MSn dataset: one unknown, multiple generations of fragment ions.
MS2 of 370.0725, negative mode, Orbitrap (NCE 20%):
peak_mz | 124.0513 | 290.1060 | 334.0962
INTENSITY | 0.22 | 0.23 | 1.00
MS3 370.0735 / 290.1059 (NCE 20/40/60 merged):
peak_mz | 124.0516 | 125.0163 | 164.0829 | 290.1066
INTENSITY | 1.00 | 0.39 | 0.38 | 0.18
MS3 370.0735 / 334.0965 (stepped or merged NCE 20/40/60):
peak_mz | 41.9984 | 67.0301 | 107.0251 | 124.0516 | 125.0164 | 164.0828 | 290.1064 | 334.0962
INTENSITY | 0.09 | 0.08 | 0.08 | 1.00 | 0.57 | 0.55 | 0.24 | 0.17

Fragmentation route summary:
C16H18Cl2N3O3-, minus CHClO2 gives C15H17ClN3O-
C16H18Cl2N3O3-, minus ClH gives C16H17ClN3O3-
1. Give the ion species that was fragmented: [M+Cl]-
2. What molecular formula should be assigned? C16H18ClN3O3
3. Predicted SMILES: CC(C)(Cc1ccccc1Cl)NC(=O)Cn1ccc(C(=O)O)n1
